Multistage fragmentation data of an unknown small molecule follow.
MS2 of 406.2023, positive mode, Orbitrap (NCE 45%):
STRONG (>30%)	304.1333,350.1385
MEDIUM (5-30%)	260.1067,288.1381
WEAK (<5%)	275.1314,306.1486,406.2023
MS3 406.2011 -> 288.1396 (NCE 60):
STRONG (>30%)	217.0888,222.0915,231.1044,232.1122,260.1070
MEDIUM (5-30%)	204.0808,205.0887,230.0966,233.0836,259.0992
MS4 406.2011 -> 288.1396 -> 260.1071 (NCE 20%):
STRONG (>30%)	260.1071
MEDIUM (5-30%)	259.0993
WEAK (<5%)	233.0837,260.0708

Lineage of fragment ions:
C25H28NO4+ -(C5H10O3)-> C20H18NO+ -(C2H4)-> C18H14NO+
Question: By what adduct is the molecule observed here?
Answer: [M+H]+
Question: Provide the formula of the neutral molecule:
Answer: C25H27NO4
Question: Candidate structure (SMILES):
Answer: Cc1nc2ccccc2c(-c2ccc3c(c2)CCCO3)c1C(OC(C)(C)C)C(=O)O
